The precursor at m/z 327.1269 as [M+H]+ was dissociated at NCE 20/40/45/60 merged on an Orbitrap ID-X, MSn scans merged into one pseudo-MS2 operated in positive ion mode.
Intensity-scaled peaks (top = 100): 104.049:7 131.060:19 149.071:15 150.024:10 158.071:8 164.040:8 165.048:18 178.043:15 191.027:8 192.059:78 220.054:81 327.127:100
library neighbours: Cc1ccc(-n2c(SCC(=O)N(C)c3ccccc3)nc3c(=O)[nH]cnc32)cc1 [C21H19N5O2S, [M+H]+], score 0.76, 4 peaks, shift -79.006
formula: C17H18N4OS
fragments: 220.054 C10H10N3OS+; 192.059 C9H10N3S+; 178.043 C8H8N3S+
rdbe: 11
groups: amide; benzene ring; pyridine; thiophene
smiles: CN(C)c1ccnc2sc(C(=O)NCc3ccccc3)c(N)c12
